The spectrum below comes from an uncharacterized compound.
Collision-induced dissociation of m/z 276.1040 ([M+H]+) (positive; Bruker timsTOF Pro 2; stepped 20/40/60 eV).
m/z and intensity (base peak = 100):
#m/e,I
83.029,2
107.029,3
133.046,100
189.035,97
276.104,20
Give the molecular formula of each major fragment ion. 189.035 C11H6FO2+; 133.046 C9H6F+
In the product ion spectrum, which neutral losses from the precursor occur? C4H9NO (morpholine) to 189.035
Best-fit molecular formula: C15H14FNO3
Best-matching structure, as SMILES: O=C(c1ccc(-c2ccccc2F)o1)N1CCOCC1
